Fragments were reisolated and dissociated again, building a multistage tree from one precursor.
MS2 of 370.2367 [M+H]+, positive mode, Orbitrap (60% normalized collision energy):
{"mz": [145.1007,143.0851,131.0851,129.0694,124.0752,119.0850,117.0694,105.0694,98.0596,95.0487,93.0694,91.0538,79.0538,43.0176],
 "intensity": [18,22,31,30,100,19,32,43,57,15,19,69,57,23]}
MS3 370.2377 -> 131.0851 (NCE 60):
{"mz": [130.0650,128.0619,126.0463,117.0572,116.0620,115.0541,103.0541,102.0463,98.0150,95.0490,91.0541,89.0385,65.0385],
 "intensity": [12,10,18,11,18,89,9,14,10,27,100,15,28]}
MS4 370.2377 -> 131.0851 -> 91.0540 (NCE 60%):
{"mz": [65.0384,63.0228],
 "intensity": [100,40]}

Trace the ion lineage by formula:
C23H32NO3+ -(C13H21NO3)-> C10H11+ -(C3H4)-> C7H7+
Chemical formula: C23H31NO3. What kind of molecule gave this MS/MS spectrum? Steroid esters. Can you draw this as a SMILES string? C#CC1(OC(C)=O)CCC2C3CCC4=CC(=NO)CCC4C3CCC21CC. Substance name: Norgestimate.
